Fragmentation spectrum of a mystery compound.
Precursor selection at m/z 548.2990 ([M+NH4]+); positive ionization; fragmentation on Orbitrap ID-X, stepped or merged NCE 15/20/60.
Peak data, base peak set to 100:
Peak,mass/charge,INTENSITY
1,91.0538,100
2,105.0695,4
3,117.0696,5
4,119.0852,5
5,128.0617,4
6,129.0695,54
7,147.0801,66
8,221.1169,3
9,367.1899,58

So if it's [M+NH4]+, the molecule itself is 548.2990 - 18.0338 = 530.2652 Da.
140 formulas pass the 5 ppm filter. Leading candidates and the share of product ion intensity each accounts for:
C23H40Cl2N8O2 +0.1 ppm, 100%
C26H35FN6O5 -0.2 ppm, 100%
C33H38O6 -3.1 ppm, 100%
Equal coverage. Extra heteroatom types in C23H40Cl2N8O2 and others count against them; C33H38O6 stands (-3.1 ppm, RDBE 15).
Sub-formulas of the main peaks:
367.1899 C23H27O4+, loss of C10H15NO2
147.0801 C10H11O+, loss of C23H31NO5
129.0695 C10H9+, loss of C23H33NO6
119.0852 C9H11+, loss of C24H31NO6
117.0696 C9H9+, loss of C24H33NO6
105.0695 C8H9+, loss of C25H33NO6
91.0538 C7H7+, loss of C26H35NO6; benzyl/tropylium
Verdict: Glycerol phenylbutyrate, formula C33H38O6, SMILES O=C(CCCc1ccccc1)OCC(COC(=O)CCCc1ccccc1)OC(=O)CCCc1ccccc1.
Chemical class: Lipids and lipid-like molecules > Glycerolipids > Triradylcglycerols
